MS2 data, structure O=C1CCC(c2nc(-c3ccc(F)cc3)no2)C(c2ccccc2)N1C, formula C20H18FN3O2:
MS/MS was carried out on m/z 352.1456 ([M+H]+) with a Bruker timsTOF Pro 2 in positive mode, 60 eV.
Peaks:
S, >30% at m/z 103.0549; 115.0549; 127.0548; 128.0626; 129.0702; 143.0498.
M, 5-30% at m/z 77.0393; 91.0551; 95.0299; 117.0707; 120.0815; 131.0496; 131.0864; 135.0360; 157.0661; 163.0309.
